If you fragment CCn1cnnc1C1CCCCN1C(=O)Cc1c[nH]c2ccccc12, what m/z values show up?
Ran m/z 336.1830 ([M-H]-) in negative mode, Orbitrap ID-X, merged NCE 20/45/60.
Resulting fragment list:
M/Z,Rel. Int. %,ion
336.183,100,C19H22N5O-
157.053,3,C10H7NO-
156.045,3,C10H6NO-
151.099,72,C7H11N4-
146.061,6,
69.045,36,
68.025,4,C2H2N3-
41.014,3,
